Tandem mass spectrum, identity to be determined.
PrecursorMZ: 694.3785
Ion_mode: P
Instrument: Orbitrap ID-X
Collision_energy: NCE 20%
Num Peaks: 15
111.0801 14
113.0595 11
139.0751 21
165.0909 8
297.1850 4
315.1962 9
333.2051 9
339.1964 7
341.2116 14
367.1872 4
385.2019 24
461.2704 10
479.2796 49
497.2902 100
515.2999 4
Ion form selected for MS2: [M+NH4]+
Exact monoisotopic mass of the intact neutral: 676.3459
Which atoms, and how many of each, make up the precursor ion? C36H56NO12+
Assign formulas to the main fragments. 497.2902 C30H41O6+, 479.2796 C30H39O5+, 385.2019 C23H29O5+, 341.2116 C22H29O3+, 139.0751 C8H11O2+
What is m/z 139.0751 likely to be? C8H11O2+
Seeing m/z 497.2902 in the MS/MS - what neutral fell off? C6H15NO6
What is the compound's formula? C36H52O12
What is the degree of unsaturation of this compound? 11
Which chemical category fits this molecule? Steroidal glycosides
To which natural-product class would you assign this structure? Terpenoids > Triterpenoids > Cucurbitane triterpenoids
List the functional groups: ketone, alcohol, glycoside, steroid-type tetracycle
Predicted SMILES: CC(C)(O)C=CC(=O)C(C)(O)C1C(O)CC2(C)C3CC=C4C(C=C(OC5OC(CO)C(O)C(O)C5O)C(=O)C4(C)C)C3(C)C(=O)CC12C
Which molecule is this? Cucurbitacine I glucoside
Which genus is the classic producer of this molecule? Citrullus
